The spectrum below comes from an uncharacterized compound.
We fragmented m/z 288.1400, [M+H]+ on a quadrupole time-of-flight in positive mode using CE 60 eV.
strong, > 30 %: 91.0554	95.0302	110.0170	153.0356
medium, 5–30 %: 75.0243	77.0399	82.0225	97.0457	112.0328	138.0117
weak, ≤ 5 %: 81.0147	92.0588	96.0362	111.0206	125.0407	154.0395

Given [M+H]+, one obtains M = 288.1400 - 1.0073 = 287.1327 Da.
formula_candidates=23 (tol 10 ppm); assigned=C17H18FNO2; error=+2.0 ppm; rdbe=9
Which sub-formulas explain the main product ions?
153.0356 C8H6FO2+, loss of C9H13N
138.0117 C7H3FO2+, loss of C10H16N
112.0328 C6H5FO+, loss of C11H14NO
110.0170 C6H3FO+, loss of C11H16NO
97.0457 C6H6F+, loss of C11H13NO2
95.0302 C6H4F+, loss of C11H15NO2
82.0225 C5H3F+, loss of C12H16NO2
Structural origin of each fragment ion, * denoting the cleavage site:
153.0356 *C(=O)c1ccc(OC)cc1F
138.0117 *Oc1ccc(C(*)=O)c(F)c1
112.0328 *Oc1ccc(*)c(F)c1
110.0170 *Oc1ccc(*)c(F)c1
Thus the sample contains 2-fluoro-4-methoxy-N-(3-phenylpropyl)benzamide (C17H18FNO2), drawn as c1(C(=O)NCCCc2ccccc2)ccc(OC)cc1F.
